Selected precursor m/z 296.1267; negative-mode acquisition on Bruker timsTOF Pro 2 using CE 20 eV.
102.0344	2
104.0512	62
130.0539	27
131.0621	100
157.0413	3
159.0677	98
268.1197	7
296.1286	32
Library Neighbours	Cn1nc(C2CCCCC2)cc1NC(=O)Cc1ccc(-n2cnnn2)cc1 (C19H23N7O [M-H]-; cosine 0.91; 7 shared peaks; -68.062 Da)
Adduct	[M-H]-
Neutral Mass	297.1338
Candidate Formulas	C14H15N7O (+0.6 ppm), C10H20FN3O6 (+1.2 ppm), C11H16FN7O2 (-3.3 ppm), C12H25FNO2PS (+4.1 ppm); 27 CHNOPSFCl formulas within 10 ppm
Formula	C14H15N7O
Fragments	159.0677 C8H7N4-; 104.0512 C7H6N-
Groups	amide; benzene ring; pyrazole
Smiles	Cc1cc(NC(=O)Cc2ccc(-n3cnnn3)cc2)n(C)n1
Name	N-(1,3-dimethyl-1H-pyrazol-5-yl)-2-[4-(1H-1,2,3,4-tetrazol-1-yl)phenyl]acetamide
